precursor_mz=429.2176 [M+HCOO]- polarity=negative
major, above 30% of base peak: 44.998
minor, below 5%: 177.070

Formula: C18H32N4O3S
Smiles: CS(=O)(=O)N1CCCC1CNC(=O)NCC1(N)C2CC3CC(C2)CC1C3
Instrument: Orbitrap ID-X
Collision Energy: NCE 60
